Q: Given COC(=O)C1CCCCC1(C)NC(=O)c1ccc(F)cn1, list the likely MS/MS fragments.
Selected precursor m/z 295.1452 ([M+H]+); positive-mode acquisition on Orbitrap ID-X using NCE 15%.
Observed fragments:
295.145 16 C15H20FN2O3+
263.119 70 C14H16FN2O2+
155.106 11 C9H15O2+
142.030 3
141.046 100 C6H6FN2O+
123.080 26 C8H11O+
95.085 18 C7H11+
